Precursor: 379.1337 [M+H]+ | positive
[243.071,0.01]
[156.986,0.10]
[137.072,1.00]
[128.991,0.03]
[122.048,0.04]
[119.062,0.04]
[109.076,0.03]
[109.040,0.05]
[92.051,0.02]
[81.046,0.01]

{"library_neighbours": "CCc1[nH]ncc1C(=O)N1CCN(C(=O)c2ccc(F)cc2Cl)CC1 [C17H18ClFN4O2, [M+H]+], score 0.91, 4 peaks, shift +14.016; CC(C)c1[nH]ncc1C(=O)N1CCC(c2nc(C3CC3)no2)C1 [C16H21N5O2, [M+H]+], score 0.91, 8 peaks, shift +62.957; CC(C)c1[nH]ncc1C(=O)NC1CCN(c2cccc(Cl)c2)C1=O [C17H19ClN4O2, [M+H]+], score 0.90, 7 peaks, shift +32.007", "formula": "C18H20ClFN4O2", "fragments": "156.986 C7H3ClFO+; 109.076 C6H9N2+", "groups": "amide, benzene ring, piperazine, pyrazole, aryl fluoride, aryl chloride", "name": "1-(4-chloro-2-fluorobenzoyl)-4-[5-(propan-2-yl)-1H-pyrazole-4-carbonyl]piperazine", "smiles": "CC(C)c1[nH]ncc1C(=O)N1CCN(C(=O)c2ccc(Cl)cc2F)CC1", "instrument": "Bruker timsTOF Pro 2", "collision_energy": "20/40/60 eV combined", "ccs": "193.2"}
